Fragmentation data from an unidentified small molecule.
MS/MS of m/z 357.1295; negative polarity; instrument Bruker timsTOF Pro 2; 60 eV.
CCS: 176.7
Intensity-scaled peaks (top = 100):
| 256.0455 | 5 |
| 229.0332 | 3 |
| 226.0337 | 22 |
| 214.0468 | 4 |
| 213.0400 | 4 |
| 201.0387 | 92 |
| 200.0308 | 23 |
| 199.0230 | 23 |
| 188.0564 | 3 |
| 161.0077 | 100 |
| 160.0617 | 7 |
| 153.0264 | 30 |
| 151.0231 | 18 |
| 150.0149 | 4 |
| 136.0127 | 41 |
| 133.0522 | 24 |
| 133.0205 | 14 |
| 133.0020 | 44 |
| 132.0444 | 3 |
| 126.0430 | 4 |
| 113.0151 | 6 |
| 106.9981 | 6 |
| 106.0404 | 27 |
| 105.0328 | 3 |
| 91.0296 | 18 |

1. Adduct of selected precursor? [M-H]-
2. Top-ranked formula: C14H17F3N6O2
3. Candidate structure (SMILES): CCNC(=O)CN(CC)C(=O)c1cc(C)nc2nc(C(F)(F)F)nn12
4. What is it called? N-ethyl-2-{N-ethyl-1-[5-methyl-2-(trifluoromethyl)-[1,2,4]triazolo[1,5-a]pyrimidin-7-yl]formamido}acetamide
